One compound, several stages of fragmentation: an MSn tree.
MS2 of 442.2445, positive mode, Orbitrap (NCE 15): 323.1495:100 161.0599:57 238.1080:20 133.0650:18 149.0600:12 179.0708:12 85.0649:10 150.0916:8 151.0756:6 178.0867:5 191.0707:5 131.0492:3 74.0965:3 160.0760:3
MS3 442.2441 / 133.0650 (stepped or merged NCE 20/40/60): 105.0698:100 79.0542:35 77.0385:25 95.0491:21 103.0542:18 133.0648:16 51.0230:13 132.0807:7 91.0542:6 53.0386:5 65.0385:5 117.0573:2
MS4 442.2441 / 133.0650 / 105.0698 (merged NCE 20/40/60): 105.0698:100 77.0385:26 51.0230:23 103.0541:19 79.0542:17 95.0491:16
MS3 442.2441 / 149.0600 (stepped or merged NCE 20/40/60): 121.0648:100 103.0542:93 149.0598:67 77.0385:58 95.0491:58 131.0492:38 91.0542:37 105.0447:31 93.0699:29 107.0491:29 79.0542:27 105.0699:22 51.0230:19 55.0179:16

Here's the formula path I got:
C22H36NO8+, minus C13H27NO7 gives C9H9O+, minus CO gives C8H9+
C22H36NO8+, minus C13H27NO6 gives C9H9O2+
adduct: [M+NH4]+
formula: C22H32O8
class: Lipids and lipid-like molecules > Prenol lipids > Monoterpenoids
smiles: CC(=O)OC1CC2C(COC(=O)CC(C)C)=COC(OC(=O)CC(C)C)C2C12CO2
name: Didrovaltrate
reported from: Valeriana officinalis, Valeriana jatamansi, Valeriana edulis and others
